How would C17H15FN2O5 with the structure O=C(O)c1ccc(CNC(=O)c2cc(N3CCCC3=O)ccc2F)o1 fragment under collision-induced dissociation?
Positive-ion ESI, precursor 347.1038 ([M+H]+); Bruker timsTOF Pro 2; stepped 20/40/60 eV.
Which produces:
79.018 (18)
81.034 (4)
97.029 (14)
109.029 (8)
122.040 (3)
125.024 (56)
130.066 (3)
150.035 (12)
178.067 (20)
204.046 (13)
206.062 (100)
329.094 (73)
347.104 (3)
